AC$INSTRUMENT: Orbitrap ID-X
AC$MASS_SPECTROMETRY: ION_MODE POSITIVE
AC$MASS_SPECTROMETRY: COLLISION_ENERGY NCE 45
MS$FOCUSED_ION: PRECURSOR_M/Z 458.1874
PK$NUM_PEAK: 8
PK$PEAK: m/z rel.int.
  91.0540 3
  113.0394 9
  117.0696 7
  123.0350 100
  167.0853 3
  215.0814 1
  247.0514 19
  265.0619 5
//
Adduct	[M+H]+
Formula	C27H24FN3O3
Smiles	c1ccccc1C(CCNC(=O)c1nn(-c2ccc(F)cc2)c(=O)cc1OC)c1ccccc1
